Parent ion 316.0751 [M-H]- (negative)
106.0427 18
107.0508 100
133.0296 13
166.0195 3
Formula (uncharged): C17H16ClNO3
Best-matching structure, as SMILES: O=C(Cc1ccccc1O)NCc1cc(Cl)cc2c1OCC2
Compound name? N-[(5-chloro-2,3-dihydro-1-benzofuran-7-yl)methyl]-2-(2-hydroxyphenyl)acetamide
MS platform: Bruker timsTOF Pro 2
Which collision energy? 60 eV
Collision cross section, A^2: 172.0
